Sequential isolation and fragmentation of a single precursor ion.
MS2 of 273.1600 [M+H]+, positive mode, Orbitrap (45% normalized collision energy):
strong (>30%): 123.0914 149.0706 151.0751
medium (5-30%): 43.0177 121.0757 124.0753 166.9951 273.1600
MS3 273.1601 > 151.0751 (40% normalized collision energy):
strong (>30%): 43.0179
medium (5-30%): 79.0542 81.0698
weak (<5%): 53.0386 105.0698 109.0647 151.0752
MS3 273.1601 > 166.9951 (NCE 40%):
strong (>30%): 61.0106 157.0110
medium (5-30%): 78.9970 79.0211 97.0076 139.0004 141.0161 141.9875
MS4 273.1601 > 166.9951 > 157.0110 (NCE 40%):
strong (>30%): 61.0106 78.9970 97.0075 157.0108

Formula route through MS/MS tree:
C16H21N2O2+ -(C7H10N2)-> C9H11O2+
FORMULA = C16H20N2O2
SMILES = Cc1nc(C)ccc1NC(=O)c1cc(C(C)C)oc1C
